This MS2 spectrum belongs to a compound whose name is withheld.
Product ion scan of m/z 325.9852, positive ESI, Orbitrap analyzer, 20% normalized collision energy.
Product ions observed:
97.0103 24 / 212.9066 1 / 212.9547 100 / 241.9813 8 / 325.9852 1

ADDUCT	[M+H]+
FORMULA	C13H12BrNO2S
SMILES	COc1ccc(Br)cc1C(=O)NCc1cccs1
NAME	5-bromo-2-methoxy-N-(2-thienylmethyl)benzamide
